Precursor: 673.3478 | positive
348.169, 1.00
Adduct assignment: [2M+Na]+
Exact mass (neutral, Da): 325.1790
Which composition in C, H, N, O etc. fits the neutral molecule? C19H23N3O2
MS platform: Bruker timsTOF Pro 2
Which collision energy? 40 eV
CCS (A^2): 266.0
